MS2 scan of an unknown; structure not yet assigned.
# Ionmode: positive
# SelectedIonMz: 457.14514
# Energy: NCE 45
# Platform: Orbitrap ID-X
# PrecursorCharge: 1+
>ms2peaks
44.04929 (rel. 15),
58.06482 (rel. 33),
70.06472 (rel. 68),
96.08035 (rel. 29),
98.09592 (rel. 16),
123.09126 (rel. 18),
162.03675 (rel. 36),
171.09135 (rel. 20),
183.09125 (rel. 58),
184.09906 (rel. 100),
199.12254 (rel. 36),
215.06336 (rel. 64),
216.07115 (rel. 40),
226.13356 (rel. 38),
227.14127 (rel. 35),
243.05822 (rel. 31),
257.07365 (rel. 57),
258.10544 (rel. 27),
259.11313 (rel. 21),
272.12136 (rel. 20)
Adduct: [M+H]+
Neutral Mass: 456.1387
Formula: C23H25ClN4O2S
Groups: amide; methoxy; tertiary amine; thioether; benzene ring; piperidine; aryl chloride
Smiles: COc1ccc(NC(=O)CSC2=NC3(CCN(C)CC3)N=C2c2ccccc2)cc1Cl
